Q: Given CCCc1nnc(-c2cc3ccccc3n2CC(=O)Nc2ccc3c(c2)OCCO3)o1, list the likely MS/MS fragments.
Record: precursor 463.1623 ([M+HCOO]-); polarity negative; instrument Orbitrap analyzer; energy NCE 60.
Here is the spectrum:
- abundant: 141.045 [C9H5N2-]; 226.097 [C13H12N3O-]; 142.065 [C10H8N-]; 319.083 [C17H11N4O3-]
- less abundant: 116.050 [C8H6N-]; 44.998; 162.079; 149.011; 291.078; 199.050; 155.073; 41.998 [CNO-]; 155.061 [C10H7N2-]; 122.024 [C6H4NO2-]; 304.072; 347.114 [C19H15N4O3-]; 184.112
- low abundance: 143.061 [C9H7N2-]; 156.056 [C9H6N3-]; 263.082 [C16H11N2O2-]
